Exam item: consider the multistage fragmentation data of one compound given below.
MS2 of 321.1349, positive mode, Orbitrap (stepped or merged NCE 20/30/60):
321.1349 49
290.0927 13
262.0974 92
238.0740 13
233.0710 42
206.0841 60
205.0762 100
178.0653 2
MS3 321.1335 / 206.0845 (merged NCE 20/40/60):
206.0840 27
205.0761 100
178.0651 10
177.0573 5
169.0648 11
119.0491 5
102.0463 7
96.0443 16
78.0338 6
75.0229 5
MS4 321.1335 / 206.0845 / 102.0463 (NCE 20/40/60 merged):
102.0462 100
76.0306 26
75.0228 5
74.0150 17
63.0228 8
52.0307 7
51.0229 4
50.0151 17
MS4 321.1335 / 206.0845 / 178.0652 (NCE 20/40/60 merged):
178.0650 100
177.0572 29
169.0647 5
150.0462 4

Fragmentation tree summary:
C18H17N4O2+, minus C4H7N2O2 gives C14H10N2+, minus CH2N gives C13H8N+
Ion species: [M+H]+. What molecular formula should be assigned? C18H16N4O2. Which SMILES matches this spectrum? CNC(=O)CNC(=O)c1cc(-c2ccccn2)nc2ccccc12.
